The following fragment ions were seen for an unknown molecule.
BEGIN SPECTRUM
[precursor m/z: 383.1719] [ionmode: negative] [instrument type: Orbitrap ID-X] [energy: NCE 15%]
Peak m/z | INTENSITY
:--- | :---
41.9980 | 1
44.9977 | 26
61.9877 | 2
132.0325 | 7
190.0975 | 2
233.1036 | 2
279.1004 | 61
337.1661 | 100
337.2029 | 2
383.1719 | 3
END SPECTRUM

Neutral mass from [M+HCOO]-: 383.1719 - 44.9982 = 338.1737 Da.
We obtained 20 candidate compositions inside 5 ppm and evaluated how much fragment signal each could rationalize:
C9H20F2N10O2 -0.5 ppm, 99%
C19H22N4O2 -1.7 ppm, 99%
C12H19FN10O +2.8 ppm, 99%
Fragment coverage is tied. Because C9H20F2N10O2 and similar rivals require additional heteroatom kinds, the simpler C19H22N4O2 is chosen (-1.7 ppm; RDBE 11).
Fragment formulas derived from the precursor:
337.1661 C19H21N4O2-, loss of formic acid from the adduct (CH2O2)
132.0325 C7H4N2O-, loss of C13H19N2O3
Observed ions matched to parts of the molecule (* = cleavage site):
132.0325 *Nc1ccc2onc(*)c2c1
The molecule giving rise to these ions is CN(C)Cc1noc2ccc(NC(=O)NCCc3ccccc3)cc12 (C19H22N4O2).
